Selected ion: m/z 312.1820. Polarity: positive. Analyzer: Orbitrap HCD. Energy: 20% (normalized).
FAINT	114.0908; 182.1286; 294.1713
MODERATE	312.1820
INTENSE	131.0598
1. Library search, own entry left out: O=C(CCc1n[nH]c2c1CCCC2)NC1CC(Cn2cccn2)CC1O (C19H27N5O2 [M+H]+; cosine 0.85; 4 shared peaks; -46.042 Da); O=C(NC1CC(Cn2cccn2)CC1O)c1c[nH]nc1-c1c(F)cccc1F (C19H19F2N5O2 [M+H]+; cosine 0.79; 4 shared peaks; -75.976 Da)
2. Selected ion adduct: [M+H]+
3. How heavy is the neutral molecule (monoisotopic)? 311.1746
4. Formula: C17H21N5O
5. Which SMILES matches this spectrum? OC1CC(Cn2cccn2)CC1NCc1cccc2cn[nH]c12
